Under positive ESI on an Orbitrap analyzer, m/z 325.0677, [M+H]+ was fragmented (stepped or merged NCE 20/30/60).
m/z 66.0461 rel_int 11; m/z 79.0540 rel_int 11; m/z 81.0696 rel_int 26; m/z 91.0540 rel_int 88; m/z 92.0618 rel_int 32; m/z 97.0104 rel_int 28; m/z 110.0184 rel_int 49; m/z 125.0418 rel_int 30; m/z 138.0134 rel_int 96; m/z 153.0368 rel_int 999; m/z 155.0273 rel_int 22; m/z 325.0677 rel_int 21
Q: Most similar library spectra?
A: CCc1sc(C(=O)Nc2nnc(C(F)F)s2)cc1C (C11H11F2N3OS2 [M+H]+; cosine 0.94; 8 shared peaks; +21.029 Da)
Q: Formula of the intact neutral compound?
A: C14H16N2O3S2
Q: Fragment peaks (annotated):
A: 153.0368 C8H9OS+, 138.0134 C7H6OS+, 125.0418 C7H9S+, 110.0184 C6H6S+
Q: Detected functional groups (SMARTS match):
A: carboxylic acid; amide; thiophene; thiazole
Q: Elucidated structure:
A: CCc1sc(C(=O)NCc2nc(C)c(C(=O)O)s2)cc1C
